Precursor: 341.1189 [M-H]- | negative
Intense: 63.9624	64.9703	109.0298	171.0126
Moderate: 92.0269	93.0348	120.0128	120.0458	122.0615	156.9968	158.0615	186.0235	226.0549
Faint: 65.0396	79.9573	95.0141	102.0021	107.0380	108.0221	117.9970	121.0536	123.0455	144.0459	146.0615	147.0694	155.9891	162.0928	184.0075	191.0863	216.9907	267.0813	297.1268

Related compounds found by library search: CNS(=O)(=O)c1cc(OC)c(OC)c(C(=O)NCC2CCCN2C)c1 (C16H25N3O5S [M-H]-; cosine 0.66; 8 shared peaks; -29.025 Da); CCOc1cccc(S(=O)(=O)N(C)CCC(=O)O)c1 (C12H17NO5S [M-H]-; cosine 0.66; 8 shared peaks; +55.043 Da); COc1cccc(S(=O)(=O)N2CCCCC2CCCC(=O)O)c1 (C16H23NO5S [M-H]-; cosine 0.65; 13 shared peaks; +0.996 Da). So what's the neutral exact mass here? 342.1249. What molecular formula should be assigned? C15H22N2O5S. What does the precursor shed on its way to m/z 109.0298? C9H16N2O3S. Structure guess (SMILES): S(=O)(=O)(NCC1CC(N(C)C)C1)c1cc(OC)ccc1C(=O)O. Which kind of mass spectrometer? Orbitrap ID-X. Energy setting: 60% (normalized).
